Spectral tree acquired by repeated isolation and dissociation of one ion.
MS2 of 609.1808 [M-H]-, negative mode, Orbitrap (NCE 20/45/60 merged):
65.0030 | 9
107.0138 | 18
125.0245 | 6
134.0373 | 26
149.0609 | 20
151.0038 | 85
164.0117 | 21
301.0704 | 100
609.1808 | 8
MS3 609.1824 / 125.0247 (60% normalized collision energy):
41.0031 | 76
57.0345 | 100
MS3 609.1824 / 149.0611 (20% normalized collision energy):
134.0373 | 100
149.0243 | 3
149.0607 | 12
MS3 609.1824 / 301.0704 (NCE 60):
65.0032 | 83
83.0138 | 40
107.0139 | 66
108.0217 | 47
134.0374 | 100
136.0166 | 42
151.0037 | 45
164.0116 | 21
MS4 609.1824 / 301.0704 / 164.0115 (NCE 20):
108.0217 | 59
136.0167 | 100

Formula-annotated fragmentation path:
C28H33O15-, minus C22H28O12 gives C6H5O3-
C28H33O15-, minus C19H24O13 gives C9H9O2-
C28H33O15-, minus C12H20O9 gives C16H13O6-, minus C8H9O2 gives C8H4O4-
Q: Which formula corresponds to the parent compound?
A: C28H34O15
Q: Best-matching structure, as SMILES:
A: COc1cc(C2CC(=O)c3c(O)cc(OC4OC(CO)C(O)C(O)C4OC4OC(C)C(O)C(O)C4O)cc3O2)ccc1O
